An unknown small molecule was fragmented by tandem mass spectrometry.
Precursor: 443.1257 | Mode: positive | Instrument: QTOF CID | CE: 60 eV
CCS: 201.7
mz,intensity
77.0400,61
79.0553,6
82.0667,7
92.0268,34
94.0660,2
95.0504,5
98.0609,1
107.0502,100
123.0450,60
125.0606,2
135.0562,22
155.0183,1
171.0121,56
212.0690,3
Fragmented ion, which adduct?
[M+H]+
Computed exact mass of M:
442.1174
Precursor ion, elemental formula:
C20H22F3N2O4S+
Give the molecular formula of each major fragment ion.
212.0690 C11H9F3N+, 82.0667 C5H8N+
m/z 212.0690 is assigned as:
C11H9F3N+
Name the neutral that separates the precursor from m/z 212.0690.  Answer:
C9H13NO4S
Empirical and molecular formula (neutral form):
C20H21F3N2O4S
RDBE:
10
Please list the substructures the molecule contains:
amide; methoxy; sulfonamide; benzene ring; piperidine; trifluoromethyl
Name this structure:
1-(4-methoxybenzenesulfonyl)-N-[4-(trifluoromethyl)phenyl]piperidine-4-carboxamide
SMILES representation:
c1cc(NC(=O)C2CCN(S(=O)(=O)c3ccc(OC)cc3)CC2)ccc1C(F)(F)F
